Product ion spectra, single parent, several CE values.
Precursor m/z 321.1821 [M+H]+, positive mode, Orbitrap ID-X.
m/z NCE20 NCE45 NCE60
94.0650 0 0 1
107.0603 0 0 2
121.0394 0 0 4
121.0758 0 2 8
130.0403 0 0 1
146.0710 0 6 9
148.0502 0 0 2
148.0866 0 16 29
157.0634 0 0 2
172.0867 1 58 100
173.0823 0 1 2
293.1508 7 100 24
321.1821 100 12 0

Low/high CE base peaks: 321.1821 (C18H21N6+) / 172.0867 (C10H10N3+).
FORMULA	C18H20N6
SMILES	N#Cc1cccc(N2CCN(c3cc(C4CCC4)ncn3)CC2)n1
